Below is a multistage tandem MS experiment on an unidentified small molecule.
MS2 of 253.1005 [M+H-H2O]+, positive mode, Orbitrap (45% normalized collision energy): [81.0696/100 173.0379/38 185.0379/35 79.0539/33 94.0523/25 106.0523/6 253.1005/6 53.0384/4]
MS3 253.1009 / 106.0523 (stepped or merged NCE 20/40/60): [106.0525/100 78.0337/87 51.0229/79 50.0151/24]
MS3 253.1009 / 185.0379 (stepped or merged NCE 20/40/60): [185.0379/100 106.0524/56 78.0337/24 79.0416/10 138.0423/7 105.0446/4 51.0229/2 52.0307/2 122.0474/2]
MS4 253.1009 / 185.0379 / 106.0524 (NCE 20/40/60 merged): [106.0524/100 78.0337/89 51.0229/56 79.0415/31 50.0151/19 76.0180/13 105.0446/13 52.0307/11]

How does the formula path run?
C12H17N2O2S+, minus C6H11O2S gives C6H6N2+
C12H17N2O2S+, minus C5H8 gives C7H9N2O2S+, minus CH3O2S gives C6H6N2+
Q: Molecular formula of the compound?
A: C12H18N2O3S
Q: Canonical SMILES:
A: CS(=O)(=O)c1ccc(NCC2(O)CCCC2)nc1
